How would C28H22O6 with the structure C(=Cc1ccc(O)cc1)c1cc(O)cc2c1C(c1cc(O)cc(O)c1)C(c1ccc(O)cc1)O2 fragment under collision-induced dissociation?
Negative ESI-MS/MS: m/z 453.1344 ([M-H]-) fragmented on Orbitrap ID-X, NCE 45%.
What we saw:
93.0343 86 C6H5O-
119.0500 50 C8H7O-
197.0603 33 C13H9O2-
225.0551 100 C14H9O3-
226.0629 39 C14H10O3-
240.0423 24 C14H8O4-
253.0499 46 C15H9O4-
277.0857 19
279.1014 25
305.0806 21 C19H13O4-
317.0807 20 C20H13O4-
345.0750 24 C21H13O5-
346.0831 20 C21H14O5-
347.0914 35 C21H15O5-
359.0911 24 C22H15O5-
369.1122 31
